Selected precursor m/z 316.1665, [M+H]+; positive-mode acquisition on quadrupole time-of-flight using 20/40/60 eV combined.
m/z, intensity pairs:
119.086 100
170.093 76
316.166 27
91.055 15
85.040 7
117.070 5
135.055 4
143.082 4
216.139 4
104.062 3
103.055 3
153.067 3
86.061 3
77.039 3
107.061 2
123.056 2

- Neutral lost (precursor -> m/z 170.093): C10H10O
- Composition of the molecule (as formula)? C17H21N3O3
- What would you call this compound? 2-(2,5-dimethylphenyl)-N-[(3S,4S)-4-(1H-pyrazol-4-yloxy)oxolan-3-yl]acetamide
- Putative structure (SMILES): Cc1ccc(C)cc1CC(=O)NC1COCC1Oc1cn[nH]c1
